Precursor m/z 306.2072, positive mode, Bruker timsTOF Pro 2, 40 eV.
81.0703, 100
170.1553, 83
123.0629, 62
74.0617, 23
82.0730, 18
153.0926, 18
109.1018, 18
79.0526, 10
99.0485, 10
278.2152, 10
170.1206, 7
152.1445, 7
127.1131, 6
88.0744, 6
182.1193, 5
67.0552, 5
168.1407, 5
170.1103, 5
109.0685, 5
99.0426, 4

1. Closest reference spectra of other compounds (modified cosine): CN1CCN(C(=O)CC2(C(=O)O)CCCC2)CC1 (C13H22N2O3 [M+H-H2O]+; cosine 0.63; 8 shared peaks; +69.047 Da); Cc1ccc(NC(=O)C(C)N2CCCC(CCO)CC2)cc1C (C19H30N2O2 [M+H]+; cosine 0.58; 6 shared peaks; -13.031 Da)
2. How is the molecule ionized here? [M+H-CH3OH]+
3. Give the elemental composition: C19H31NO4
4. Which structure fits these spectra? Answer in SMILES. COC(=O)C1CCC(C(=O)N2CCOC3(CCCCCC3)C2)CC1
5. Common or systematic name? methyl 4-{1-oxa-4-azaspiro[5.6]dodecane-4-carbonyl}cyclohexane-1-carboxylate
